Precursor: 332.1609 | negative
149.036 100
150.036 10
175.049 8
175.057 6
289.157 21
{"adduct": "[M-H]-", "formula": "C17H23N3O4", "smiles": "c1(=O)oc2cccnc2n1CC(=O)NCCOC1CCCCC1C", "instrument": "Bruker timsTOF Pro 2", "collision_energy": "20 eV", "ccs": "177.1"}
